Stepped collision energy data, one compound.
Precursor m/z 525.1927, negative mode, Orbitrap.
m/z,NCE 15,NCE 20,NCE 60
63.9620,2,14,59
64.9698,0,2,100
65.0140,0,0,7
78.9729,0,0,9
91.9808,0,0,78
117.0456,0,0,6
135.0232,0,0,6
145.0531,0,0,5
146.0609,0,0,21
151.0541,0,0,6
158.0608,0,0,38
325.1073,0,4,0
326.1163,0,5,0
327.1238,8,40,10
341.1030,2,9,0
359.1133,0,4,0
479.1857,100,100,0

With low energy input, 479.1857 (C24H27N6O3S-) is the prominent product ion; with high energy input, 64.9698 (HO2S-) is.
- which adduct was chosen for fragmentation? [M+HCOO]-
- Based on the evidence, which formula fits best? C24H28N6O3S
- Which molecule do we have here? Sulfatinib
- Structure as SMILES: Cc1cc2cc(Oc3ccnc(Nc4cccc(CS(=O)(=O)NCCN(C)C)c4)n3)ccc2[nH]1
